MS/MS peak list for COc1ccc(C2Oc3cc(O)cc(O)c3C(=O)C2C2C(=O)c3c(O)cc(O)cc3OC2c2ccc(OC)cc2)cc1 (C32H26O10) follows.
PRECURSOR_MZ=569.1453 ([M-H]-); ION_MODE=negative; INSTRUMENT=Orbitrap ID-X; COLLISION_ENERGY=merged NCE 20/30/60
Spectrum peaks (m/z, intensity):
(125.0243, 100) [C6H5O3-]
(57.0344, 19) [C3H5O-]
(151.0036, 9) [C7H3O4-]
(443.1114, 7) [C26H19O7-]
(325.0698, 5) [C18H13O6-]
(307.0230, 5) [C17H7O6-]
(107.0139, 5) [C6H3O2-]
(322.0465, 5) [C18H10O6-]
(569.1432, 5) [C32H25O10-]
(83.0138, 5) [C4H3O2-]
(65.0032, 4) [C4HO-]
(266.0572, 2) [C16H10O4-]
(373.1423, 2) [C24H21O4-]
